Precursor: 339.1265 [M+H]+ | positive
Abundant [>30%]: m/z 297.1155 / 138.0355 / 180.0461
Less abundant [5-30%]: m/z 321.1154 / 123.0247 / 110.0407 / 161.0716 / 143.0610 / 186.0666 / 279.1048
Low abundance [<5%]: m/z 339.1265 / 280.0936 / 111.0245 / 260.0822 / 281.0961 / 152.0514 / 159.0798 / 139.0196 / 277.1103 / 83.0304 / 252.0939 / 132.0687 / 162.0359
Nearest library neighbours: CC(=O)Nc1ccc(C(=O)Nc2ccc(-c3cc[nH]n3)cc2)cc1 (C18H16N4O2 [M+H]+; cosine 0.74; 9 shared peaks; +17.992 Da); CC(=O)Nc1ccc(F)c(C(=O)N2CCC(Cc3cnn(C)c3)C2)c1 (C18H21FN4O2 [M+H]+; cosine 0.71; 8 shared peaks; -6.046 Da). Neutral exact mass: 338.1179. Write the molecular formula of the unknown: C18H15FN4O2. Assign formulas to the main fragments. 321.1154 C18H14FN4O+; 297.1155 C16H14FN4O+; 180.0461 C9H7FNO2+; 138.0355 C7H5FNO+; 123.0247 C7H4FO+. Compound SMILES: c1c(NC(C)=O)ccc(F)c1C(=O)Nc1cccc(-c2ncc[nH]2)c1. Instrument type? Bruker timsTOF Pro 2. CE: 40 eV.
